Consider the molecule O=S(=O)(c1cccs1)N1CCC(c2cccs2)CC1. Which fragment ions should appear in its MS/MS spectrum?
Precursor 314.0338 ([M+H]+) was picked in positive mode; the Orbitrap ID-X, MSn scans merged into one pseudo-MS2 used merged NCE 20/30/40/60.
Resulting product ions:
mz,intensity,formula
82.0649,50,C5H8N+
82.9949,30,C4H3S+
98.9897,63,
146.9566,100,C4H3O2S2+
175.9833,87,C5H6NO2S2+
230.0303,72,C9H12NO2S2+
314.0334,60,C13H16NO2S3+
